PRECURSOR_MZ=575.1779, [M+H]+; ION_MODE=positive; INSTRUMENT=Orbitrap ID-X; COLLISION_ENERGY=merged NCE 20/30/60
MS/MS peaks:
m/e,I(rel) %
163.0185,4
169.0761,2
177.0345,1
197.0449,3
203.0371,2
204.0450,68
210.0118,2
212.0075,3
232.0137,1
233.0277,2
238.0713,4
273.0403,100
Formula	C27H26ClF3N6O3
Smiles	CCOC(=O)C(N)Cc1ccc(-c2cc(OC(c3ccc(Cl)cc3-n3ccc(C)n3)C(F)(F)F)nc(N)n2)cc1
Name	Telotristat ethyl
